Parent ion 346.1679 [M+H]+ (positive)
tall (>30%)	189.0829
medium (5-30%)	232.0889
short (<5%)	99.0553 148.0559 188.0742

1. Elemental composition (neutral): C17H20FN5O2
2. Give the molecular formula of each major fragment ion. 232.0889 C12H11FN3O+; 189.0829 C11H10FN2+
3. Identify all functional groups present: lactam; urea; benzene ring; imidazole; aryl fluoride
4. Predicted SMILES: Cn1ccnc1C(NC(=O)N1CCNC(=O)CC1)c1cccc(F)c1
5. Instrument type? Bruker timsTOF Pro 2
6. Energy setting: 40 eV
7. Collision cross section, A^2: 177.9
